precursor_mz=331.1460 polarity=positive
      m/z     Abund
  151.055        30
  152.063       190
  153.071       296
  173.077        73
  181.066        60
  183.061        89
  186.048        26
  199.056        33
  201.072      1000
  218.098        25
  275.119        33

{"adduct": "[M+H]+", "neutral_mass": "330.1380", "candidate_formulas": "C18H19FN2O3 (+2.3 ppm), C26H18 (-6.4 ppm), C13H25F3N2S2 (-7.3 ppm); 59 CHNOPSFCl formulas within 10 ppm", "formula": "C18H19FN2O3", "precursor_ion": "C18H20FN2O3+", "fragments": "201.072 C13H10FO+; 183.061 C13H8F+; 173.077 C12H10F+", "rdbe": "10", "smiles": "CCC(=O)NCC(=O)NCc1ccccc1Oc1ccccc1F", "name": "N-[({[2-(2-fluorophenoxy)phenyl]methyl}carbamoyl)methyl]propanamide", "instrument": "Bruker timsTOF Pro 2", "collision_energy": "stepped 20/40/60 eV", "ccs": "173.2"}
